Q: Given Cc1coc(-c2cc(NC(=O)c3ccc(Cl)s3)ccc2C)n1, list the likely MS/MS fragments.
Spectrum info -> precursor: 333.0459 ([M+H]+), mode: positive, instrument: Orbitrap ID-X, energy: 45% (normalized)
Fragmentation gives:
144.9507 100 C5H2ClOS+
159.0914 2 C10H11N2+
172.0756 6 C11H10NO+
187.0864 16 C11H11N2O+
215.0814 3 C12H11N2O2+
